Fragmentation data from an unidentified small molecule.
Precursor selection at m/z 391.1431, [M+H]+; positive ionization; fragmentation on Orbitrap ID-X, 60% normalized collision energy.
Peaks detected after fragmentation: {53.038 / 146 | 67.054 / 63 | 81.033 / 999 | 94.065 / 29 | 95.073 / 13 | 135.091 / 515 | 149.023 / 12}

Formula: C18H22N4O4S
Groups: sulfonamide; furan; pyrazole
Smiles: Cc1noc(C)c1S(=O)(=O)N(Cc1ccco1)Cc1nn(C)c2c1CCC2
